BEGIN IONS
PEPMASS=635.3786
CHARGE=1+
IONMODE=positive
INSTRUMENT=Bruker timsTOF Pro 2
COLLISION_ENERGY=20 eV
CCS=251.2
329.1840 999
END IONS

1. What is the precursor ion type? [2M+Na]+
2. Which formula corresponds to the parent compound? C17H26N2O3
